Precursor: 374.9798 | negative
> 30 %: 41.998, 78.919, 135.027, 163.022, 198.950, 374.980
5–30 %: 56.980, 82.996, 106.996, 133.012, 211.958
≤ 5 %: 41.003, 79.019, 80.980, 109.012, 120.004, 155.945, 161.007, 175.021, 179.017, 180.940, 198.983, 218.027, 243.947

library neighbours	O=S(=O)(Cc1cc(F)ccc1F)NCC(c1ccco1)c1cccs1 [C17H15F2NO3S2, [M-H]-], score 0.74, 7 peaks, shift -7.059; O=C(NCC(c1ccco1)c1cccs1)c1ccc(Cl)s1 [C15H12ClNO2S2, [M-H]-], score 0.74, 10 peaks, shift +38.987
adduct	[M-H]-
formula	C16H13BrN2O2S
fragments	198.950 C6H4BrN2O-, 135.027 C8H7S-, 78.919 Br-
diagnostic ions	78.919 = bromide, 41.998 = cyanate
groups	amide, pyridine, furan, thiophene, aryl bromide
smiles	O=C(NCC(c1ccsc1)c1ccco1)c1cncc(Br)c1
name	5-bromo-N-[2-(furan-2-yl)-2-(thiophen-3-yl)ethyl]pyridine-3-carboxamide
instrument	Orbitrap ID-X, MSn scans merged into one pseudo-MS2
collision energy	stepped or merged NCE 20/30/40/60
